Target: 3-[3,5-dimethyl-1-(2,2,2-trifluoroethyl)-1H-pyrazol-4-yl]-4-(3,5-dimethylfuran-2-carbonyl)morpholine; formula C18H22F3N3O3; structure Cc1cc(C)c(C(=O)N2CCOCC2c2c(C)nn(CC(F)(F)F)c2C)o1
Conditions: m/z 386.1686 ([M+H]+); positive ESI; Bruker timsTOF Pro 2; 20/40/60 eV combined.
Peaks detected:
m/z 123.0450  100, 166.0871  14, 208.0975  11, 221.0902  7, 386.1698  54
Ion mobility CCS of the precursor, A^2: 187.9
